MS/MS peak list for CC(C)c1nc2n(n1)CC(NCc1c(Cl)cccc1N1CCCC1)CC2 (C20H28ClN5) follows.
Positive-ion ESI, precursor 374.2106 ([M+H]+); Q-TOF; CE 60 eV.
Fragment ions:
strong (over 30%): m/z 194.074 [C11H13ClN+], 117.058 [C8H7N+]
medium (5 to 30%): m/z 125.016 [C7H6Cl+], 152.027 [C8H7ClN+], 192.058 [C11H11ClN+], 144.082 [C10H10N+], 131.074 [C9H9N+], 157.090 [C11H11N+]
Ion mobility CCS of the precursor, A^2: 187.4
